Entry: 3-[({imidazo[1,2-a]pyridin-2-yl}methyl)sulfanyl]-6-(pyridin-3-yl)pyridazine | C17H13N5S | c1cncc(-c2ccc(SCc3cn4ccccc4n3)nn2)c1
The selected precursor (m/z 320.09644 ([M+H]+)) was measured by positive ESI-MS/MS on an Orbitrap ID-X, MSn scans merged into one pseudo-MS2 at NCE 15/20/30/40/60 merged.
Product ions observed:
m/z (Th): 51.02289; 78.03372; 96.04428; 105.04456; 131.06009; 156.06801; 258.10251; 286.10882; 287.11668; 320.09653
Int.: 75; 291; 203; 576; 1000; 23; 22; 28; 26; 601
assignment: -; C5H4N+; -; -; C8H7N2+; -; -; -; -; C17H14N5S+
